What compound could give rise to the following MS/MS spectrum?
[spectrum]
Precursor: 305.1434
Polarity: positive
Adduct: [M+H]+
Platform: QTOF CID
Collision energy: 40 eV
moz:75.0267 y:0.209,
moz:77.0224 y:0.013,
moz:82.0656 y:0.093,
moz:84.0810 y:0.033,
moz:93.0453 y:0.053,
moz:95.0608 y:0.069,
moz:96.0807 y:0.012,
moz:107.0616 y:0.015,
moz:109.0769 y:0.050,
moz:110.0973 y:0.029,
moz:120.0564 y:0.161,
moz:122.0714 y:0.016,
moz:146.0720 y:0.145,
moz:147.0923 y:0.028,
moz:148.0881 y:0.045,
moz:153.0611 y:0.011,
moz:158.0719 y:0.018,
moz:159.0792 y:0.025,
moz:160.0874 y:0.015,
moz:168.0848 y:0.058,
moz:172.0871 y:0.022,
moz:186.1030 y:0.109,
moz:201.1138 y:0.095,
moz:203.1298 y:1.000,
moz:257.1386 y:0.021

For [M+H]+ the neutral molecule weighs 305.1434 - 1.0073 = 304.1361.
formula_candidates=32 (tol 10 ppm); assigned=C15H20N4OS; error=+1.1 ppm; rdbe=8
Which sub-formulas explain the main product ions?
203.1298 C11H15N4+, loss of C4H6OS
186.1030 C11H12N3+, loss of C4H9NOS
146.0720 C8H8N3+, loss of C7H13NOS
120.0564 C6H6N3+, loss of C9H15NOS
75.0267 C3H7S+, loss of C12H14N4O
Candidate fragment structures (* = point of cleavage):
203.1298 *N1CCC(c2nnc3ccccn23)CC1
186.1030 *CCC(CC*)c1nnc2ccccn12
120.0564 *c1nnc2ccccn12
75.0267 *C(C)SC
Annotated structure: 2-(methylsulfanyl)-1-(4-{[1,2,4]triazolo[4,3-a]pyridin-3-yl}piperidin-1-yl)propan-1-one (C15H20N4OS), c1ccn2c(C3CCN(C(=O)C(C)SC)CC3)nnc2c1
